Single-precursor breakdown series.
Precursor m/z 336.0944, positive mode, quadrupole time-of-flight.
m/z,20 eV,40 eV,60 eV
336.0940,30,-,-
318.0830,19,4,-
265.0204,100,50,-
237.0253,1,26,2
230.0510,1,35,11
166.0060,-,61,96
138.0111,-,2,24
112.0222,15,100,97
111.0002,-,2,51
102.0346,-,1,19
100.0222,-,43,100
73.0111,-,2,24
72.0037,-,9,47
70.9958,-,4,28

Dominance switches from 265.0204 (C12H10ClN2OS+) to 100.0222 (C4H6NS+) across the collision energy range.
ADDUCT	[M+H]+
FORMULA	C16H18ClN3OS
SMILES	c1(NCc2nc(C)cs2)ccc(Cl)cc1C(=O)N1CCCC1
NAME	4-chloro-N-[(4-methyl-1,3-thiazol-2-yl)methyl]-2-(pyrrolidine-1-carbonyl)aniline
